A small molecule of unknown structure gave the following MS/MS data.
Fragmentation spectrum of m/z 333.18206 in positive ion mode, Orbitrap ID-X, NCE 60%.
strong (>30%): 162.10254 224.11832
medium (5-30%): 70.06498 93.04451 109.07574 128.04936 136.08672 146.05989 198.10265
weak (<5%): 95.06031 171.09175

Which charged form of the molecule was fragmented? [M+H]+. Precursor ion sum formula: C19H21N6+. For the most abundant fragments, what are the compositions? 224.11832 C14H14N3+; 198.10265 C12H12N3+; 162.10254 C9H12N3+; 136.08672 C7H10N3+; 95.06031 C5H7N2+; 93.04451 C5H5N2+; 70.06498 C4H8N+. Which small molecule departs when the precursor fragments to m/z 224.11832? C5H7N3. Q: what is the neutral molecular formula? C19H20N6. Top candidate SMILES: Cc1nccc(N2CCN(c3cc(-c4ccccc4)ncn3)CC2)n1.
